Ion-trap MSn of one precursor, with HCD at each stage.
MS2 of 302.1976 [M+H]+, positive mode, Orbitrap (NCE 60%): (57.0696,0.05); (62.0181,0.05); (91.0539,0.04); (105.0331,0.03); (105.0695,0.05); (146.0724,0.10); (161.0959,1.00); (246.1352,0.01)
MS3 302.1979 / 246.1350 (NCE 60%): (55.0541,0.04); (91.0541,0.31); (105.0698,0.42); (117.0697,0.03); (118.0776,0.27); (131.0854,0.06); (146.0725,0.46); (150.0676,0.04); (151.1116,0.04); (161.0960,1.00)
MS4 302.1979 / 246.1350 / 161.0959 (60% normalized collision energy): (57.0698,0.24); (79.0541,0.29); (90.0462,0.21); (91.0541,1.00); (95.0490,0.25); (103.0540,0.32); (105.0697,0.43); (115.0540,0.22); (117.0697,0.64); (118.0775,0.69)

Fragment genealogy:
C16H24N5O+, minus C4H8 gives C12H16N5O+, minus CH3N5 gives C11H13O+
Question: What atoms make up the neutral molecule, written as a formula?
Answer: C16H23N5O
Question: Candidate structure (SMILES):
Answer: CCCCn1nnc(NC(=O)c2ccc(C(C)(C)C)cc2)n1
Question: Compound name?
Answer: 4-tert-butyl-N-(2-butyl-2H-tetrazol-5-yl)benzamide
